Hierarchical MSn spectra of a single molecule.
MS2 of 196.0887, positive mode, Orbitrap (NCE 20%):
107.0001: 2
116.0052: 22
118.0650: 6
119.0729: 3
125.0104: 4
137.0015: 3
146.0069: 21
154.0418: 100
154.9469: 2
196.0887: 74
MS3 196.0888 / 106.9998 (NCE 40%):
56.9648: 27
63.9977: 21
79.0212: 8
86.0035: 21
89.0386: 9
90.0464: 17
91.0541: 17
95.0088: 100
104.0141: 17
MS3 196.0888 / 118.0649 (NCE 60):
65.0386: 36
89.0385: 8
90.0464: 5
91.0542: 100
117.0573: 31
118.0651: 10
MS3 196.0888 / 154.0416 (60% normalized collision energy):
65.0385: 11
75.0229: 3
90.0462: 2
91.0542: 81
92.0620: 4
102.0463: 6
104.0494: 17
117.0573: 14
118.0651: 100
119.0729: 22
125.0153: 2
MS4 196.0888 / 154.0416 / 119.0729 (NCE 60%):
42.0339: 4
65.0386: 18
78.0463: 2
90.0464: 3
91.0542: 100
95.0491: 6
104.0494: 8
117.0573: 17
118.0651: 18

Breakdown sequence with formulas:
C11H15ClN+, minus C3H7Cl gives C8H8N+
C11H15ClN+, minus C3H6 gives C8H9ClN+, minus Cl gives C8H9N+
{"adduct": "[M+H-H2O]+", "formula": "C11H16ClNO", "class": "Benzene and substituted derivatives / Halobenzenes", "smiles": "CC(C)NCC(O)c1ccccc1Cl", "name": "Clorprenaline"}
